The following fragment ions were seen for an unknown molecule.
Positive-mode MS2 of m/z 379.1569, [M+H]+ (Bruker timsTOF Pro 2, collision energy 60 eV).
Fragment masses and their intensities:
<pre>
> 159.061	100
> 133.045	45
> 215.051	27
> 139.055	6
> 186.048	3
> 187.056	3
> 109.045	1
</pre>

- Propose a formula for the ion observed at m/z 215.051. C13H8FO2+
- Deduce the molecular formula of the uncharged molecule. C21H19FN4O2
- Functional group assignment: amide; aniline nitrogen; benzene ring; piperazine; pyrimidine; aryl fluoride
- Annotation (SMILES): c1cnc(N2CCN(C(=O)c3ccc(Oc4ccc(F)cc4)cc3)CC2)nc1
- Structure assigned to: 2-{4-[4-(4-fluorophenoxy)benzoyl]piperazin-1-yl}pyrimidine
